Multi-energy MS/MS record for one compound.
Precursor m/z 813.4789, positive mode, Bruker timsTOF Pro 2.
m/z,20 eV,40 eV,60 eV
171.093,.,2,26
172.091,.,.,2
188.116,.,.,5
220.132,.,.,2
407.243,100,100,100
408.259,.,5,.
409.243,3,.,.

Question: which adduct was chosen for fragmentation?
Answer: [2M+H]+
Question: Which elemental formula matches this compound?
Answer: C24H30N4O2
Question: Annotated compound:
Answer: 2-[(adamantan-1-yl)formamido]-N-{1-[4-(1H-imidazol-1-yl)phenyl]ethyl}acetamide
Question: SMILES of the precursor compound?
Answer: CC(NC(=O)CNC(=O)C12CC3CC(CC(C3)C1)C2)c1ccc(-n2ccnc2)cc1
